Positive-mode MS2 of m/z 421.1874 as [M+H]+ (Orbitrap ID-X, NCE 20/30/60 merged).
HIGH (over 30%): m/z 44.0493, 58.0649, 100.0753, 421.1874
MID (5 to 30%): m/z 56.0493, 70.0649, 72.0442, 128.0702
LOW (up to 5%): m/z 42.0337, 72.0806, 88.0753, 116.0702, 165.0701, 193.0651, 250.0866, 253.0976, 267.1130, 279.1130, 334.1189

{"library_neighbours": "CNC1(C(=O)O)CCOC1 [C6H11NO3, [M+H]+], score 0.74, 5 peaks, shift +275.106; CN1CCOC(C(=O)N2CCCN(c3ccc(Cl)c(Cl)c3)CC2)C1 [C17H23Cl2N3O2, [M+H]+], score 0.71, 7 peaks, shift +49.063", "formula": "C23H24N4O4", "fragments": "100.0753 C5H10NO+; 58.0649 C3H8N+; 44.0493 C2H6N+", "name": "brensocatib", "smiles": "Cn1c(=O)oc2ccc(-c3ccc(CC(C#N)NC(=O)C4CNCCCO4)cc3)cc21"}
